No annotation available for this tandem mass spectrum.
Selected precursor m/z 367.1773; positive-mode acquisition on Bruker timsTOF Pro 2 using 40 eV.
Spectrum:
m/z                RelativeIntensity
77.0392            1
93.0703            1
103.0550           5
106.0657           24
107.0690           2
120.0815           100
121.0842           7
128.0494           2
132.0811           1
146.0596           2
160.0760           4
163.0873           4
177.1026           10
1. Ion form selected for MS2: [M+H]+
2. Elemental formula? C20H22N4O3
3. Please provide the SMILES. NC(=O)NC(Cc1ccccc1)C(=O)NC1CCN(c2ccccc2)C1=O
